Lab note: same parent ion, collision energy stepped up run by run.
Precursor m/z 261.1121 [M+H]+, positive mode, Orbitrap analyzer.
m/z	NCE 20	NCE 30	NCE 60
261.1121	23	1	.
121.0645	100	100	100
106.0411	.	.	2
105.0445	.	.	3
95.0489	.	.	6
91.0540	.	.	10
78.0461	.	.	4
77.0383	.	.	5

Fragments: 121.0645 C8H9O+; 91.0540 C7H7+
Formula: C15H16O4
Smiles: COc1ccc(CCc2cc(OC)cc(=O)o2)cc1
Name: 7,8-Dihydroyangonin
